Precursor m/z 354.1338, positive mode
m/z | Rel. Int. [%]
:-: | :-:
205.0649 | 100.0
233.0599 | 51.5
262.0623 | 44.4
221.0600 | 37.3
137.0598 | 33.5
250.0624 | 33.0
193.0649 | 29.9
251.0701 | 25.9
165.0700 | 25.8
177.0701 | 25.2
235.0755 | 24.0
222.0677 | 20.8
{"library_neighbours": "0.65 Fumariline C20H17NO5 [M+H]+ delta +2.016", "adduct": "[M+H]+", "neutral_mass": "353.1263", "candidate_formulas": "C20H19NO5 (+0.6 ppm), C12H20F5NO5 (+1.0 ppm), C13H25ClN3O4P (-1.7 ppm), C21H15N5O (-3.2 ppm); 36 CHNOPSFCl formulas within 5 ppm", "formula": "C20H19NO5", "fragments": "262.0623 C17H10O3+; 233.0599 C16H9O2+; 205.0649 C15H9O+", "class": "Indanes / Indanones", "smiles": "COc1cc2c(cc1O)C1(Cc3ccc4c(c3C1=O)OCO4)N(C)CC2", "name": "Parfumine", "main_family": "Papaveraceae", "instrument": "Orbitrap ID-X", "collision_energy": "60% (normalized)"}
